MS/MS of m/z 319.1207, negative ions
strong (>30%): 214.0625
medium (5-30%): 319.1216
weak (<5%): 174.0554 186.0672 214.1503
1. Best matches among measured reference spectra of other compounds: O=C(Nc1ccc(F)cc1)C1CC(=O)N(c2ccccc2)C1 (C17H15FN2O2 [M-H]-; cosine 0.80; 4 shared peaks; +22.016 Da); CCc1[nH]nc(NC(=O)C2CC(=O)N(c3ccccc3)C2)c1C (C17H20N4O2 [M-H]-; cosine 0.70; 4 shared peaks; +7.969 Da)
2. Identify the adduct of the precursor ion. [M-H]-
3. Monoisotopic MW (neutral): 320.1273
4. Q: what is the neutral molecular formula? C18H16N4O2
5. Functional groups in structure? amide, lactam, benzene ring, pyrazole
6. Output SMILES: O=C(Nc1ccc2c[nH]nc2c1)C1CC(=O)N(c2ccccc2)C1
7. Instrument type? Bruker timsTOF Pro 2
8. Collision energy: 20 eV
9. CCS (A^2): 182.8
